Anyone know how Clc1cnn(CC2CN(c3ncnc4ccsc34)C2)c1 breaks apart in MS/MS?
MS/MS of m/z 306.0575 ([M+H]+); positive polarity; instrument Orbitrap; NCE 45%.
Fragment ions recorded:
306.057(5) (C13H13ClN5S+) / 204.059(41) (C10H10N3S+) / 187.032(2) (C10H7N2S+) / 164.027(100) (C7H6N3S+) / 155.036(16) (C7H8ClN2+) / 152.027(2) (C6H6N3S+) / 137.016(3) (C6H5N2S+) / 115.005(6) (C4H4ClN2+)
